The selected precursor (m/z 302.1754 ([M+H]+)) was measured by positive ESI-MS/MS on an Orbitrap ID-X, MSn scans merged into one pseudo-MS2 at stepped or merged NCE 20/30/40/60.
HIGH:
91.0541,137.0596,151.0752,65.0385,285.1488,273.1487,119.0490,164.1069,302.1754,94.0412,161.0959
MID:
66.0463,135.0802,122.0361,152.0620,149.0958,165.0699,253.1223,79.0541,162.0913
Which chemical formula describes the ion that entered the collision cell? C18H24NO3+
Interpreted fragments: 285.1488 C18H21O3+, 151.0752 C9H11O2+, 137.0596 C8H9O2+, 91.0541 C7H7+, 65.0385 C5H5+
What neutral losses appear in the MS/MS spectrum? H3N (ammonia) to 285.1488
Diagnostic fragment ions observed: 91.0541 = benzyl/tropylium
Best-fit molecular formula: C18H23NO3
Rings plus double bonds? 8
Which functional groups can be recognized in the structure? phenol, methoxy, secondary amine, benzene ring
What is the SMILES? c1cc(O)c(OC)cc1CC1NCCC2=C1CC=C(OC)C2
